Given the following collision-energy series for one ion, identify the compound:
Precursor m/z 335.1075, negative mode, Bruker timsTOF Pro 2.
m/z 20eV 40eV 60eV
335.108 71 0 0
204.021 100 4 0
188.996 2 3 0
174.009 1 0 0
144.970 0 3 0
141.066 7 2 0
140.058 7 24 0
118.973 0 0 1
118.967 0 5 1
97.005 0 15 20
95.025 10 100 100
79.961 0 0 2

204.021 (C6H8N2O4S-) rules the low-energy spectrum, and 95.025 (C4H3N2O-) rules the high-energy one.
ADDUCT	[M-H]-
FRAGMENTS	204.021 C6H8N2O4S-; 140.058 C6H8N2O2-; 95.025 C4H3N2O-
FORMULA	C16H20N2O4S
SMILES	COCCc1noc(CS(=O)(=O)C2CCCc3ccccc32)n1
NAME	3-(2-methoxyethyl)-5-[(1,2,3,4-tetrahydronaphthalene-1-sulfonyl)methyl]-1,2,4-oxadiazole
